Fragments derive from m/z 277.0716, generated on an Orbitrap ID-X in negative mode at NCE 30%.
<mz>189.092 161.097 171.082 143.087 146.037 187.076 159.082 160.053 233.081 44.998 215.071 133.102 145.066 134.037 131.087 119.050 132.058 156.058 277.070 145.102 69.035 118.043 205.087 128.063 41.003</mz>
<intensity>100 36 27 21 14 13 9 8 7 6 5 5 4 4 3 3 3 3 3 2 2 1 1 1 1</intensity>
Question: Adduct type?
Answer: [M-H]-
Question: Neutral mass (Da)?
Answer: 278.0790
Question: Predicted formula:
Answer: C14H14O6
Question: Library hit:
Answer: beta-Dihydroplumericinic acid
Question: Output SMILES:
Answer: CCC1C(=O)OC23C=CC4C(C(=O)O)=COC(OC12)C43
Question: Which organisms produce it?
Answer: Himatanthus phagedaenicus
